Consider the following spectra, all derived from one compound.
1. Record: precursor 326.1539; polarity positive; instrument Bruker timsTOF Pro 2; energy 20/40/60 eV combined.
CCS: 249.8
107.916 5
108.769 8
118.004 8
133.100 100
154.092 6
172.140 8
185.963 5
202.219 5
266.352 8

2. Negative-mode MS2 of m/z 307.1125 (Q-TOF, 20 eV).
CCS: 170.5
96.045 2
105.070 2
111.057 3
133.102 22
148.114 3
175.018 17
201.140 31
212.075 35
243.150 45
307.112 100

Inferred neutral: 308.1201 from 326.1539 as [M+NH4]+, 308.1198 from 307.1125 as [M-H]-
Molecular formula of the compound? C15H20N2O3S. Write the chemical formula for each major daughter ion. from the [M+NH4]+ precursor, 133.100 C10H13+. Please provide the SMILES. Cc1cc(CS(=O)(=O)NC(C)c2c(C)cccc2C)no1. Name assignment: N-[1-(2,6-dimethylphenyl)ethyl]-1-(5-methyl-1,2-oxazol-3-yl)methanesulfonamide.
